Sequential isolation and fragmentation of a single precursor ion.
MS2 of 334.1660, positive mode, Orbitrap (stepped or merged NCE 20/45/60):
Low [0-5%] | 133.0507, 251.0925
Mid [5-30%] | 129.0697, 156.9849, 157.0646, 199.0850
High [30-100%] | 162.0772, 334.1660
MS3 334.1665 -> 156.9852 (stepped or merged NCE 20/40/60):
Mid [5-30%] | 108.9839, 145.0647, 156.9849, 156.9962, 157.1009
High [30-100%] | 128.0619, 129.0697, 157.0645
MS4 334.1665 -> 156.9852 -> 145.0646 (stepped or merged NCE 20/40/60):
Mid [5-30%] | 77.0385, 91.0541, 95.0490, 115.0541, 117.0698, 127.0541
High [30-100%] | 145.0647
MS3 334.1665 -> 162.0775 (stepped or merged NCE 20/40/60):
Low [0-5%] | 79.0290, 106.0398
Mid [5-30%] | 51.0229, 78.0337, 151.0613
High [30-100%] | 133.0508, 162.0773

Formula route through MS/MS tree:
C19H20N5O+ -(C12H12O)-> C7H8N5+
Adduct	[M+H]+
Formula	C19H19N5O
Smiles	Cn1ncc2c(N3CCCC4(C=Cc5ccccc5O4)C3)ncnc21
